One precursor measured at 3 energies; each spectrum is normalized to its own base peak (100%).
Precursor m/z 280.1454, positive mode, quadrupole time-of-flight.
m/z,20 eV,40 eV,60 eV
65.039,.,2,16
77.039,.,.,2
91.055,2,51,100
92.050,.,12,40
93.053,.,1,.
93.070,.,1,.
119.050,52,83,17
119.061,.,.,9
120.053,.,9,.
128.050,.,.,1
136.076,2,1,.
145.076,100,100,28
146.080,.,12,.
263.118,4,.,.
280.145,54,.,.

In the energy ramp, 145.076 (C9H9N2+) starts as the base peak and 91.055 (C7H7+) ends as it.
{"adduct": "[M+H]+", "fragments": "145.076 C9H9N2+, 119.050 C8H7O+, 92.050 C6H6N+, 91.055 C7H7+", "formula": "C17H17N3O", "smiles": "Cc1ccc(C(=O)NC(C)c2nc3ccccc3[nH]2)cc1", "name": "N-[(1S)-1-(1H-1,3-benzodiazol-2-yl)ethyl]-4-methylbenzamide"}
